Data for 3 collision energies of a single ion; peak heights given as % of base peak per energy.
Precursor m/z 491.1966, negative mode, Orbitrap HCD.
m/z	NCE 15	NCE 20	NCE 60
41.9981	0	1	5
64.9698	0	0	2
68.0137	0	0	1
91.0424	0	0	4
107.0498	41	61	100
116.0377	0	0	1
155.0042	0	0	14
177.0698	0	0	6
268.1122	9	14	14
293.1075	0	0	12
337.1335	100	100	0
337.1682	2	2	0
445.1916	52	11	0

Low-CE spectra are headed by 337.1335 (C15H21N4O3S-); high-CE spectra are headed by 107.0498 (C7H7O-).
{"adduct": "[M+HCOO]-", "fragments": "445.1916 C22H29N4O4S-, 337.1335 C15H21N4O3S-, 293.1075 C13H17N4O2S-, 268.1122 C12H18N3O2S-, 107.0498 C7H7O-", "formula": "C22H30N4O4S", "smiles": "c1(OCCNC(=O)Nc2cccc(S(=O)(=O)N3CCCN(C)CC3)c2)ccccc1C"}
